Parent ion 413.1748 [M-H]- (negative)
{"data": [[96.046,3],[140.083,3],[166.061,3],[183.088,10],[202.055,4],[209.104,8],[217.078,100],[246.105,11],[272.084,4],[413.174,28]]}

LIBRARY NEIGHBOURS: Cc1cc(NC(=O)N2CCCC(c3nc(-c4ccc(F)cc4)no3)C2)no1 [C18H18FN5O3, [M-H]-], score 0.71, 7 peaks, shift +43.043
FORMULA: C20H23FN6O3
NAME: 3-[3-(3-fluorophenyl)-1,2,4-oxadiazol-5-yl]-N-[1-(2-methoxyethyl)-1H-pyrazol-4-yl]piperidine-1-carboxamide
SMILES: COCCn1cc(NC(=O)N2CCCC(c3nc(-c4cccc(F)c4)no3)C2)cn1
INSTRUMENT: Bruker timsTOF Pro 2
COLLISION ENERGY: 20 eV
CCS: 212.3
